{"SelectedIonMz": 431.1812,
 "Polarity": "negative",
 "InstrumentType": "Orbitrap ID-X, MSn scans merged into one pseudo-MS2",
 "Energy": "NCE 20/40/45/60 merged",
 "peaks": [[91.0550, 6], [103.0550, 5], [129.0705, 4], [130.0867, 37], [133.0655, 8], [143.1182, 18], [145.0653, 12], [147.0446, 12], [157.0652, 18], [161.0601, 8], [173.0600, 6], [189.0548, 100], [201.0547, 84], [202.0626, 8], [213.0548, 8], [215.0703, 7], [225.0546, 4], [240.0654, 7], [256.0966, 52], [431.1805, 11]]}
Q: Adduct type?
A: [M-H]-
Q: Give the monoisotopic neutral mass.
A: 432.1897
Q: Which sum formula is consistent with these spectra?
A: C22H28N2O7
Q: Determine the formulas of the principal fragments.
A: 256.0966 C15H14NO3-; 201.0547 C12H9O3-; 189.0548 C11H9O3-
Q: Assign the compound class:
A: Organic acids and derivatives > Carboxylic acids and derivatives
Q: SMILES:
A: Cc1c(CCC(=O)NCC(=O)NC(CC(C)C)C(=O)O)c(=O)oc2c(C)c(O)ccc12
Q: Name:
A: EiM07-28458
